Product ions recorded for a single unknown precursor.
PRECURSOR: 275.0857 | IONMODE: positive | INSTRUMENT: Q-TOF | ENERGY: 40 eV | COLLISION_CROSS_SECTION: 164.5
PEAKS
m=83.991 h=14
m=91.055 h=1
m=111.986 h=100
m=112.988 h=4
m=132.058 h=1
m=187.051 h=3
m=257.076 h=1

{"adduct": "[M+H]+", "formula": "C14H14N2O2S", "name": "N-{3-[(2-methylprop-2-en-1-yl)oxy]phenyl}-1,3-thiazole-4-carboxamide", "smiles": "C=C(C)COc1cccc(NC(=O)c2cscn2)c1"}
